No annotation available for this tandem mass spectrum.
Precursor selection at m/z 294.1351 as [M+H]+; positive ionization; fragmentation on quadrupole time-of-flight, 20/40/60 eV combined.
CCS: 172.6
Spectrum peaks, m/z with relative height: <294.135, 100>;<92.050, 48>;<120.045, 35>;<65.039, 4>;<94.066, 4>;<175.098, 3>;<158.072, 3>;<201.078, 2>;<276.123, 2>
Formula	C16H15N5O
Smiles	Cc1ccc(C(=O)Nc2cccc(-c3ncn(C)n3)c2)cn1
Name	6-methyl-N-[3-(1-methyl-1H-1,2,4-triazol-3-yl)phenyl]pyridine-3-carboxamide
